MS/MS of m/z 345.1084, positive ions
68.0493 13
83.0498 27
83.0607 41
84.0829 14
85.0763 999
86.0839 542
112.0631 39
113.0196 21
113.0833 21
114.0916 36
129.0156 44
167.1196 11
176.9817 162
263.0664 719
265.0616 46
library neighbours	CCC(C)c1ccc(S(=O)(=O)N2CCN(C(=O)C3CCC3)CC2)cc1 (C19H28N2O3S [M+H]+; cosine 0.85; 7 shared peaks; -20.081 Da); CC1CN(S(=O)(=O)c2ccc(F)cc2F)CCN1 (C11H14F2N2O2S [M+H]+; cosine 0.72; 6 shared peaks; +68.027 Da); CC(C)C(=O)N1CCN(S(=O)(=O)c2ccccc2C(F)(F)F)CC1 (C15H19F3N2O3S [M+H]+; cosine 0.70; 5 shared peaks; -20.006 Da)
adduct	[M+H]+
neutral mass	344.1006
formula	C15H18F2N2O3S
smiles	C=CCCC(=O)N1CCN(S(=O)(=O)c2ccc(F)cc2F)CC1
instrument	Bruker timsTOF Pro 2
collision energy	40 eV
ccs	171.0
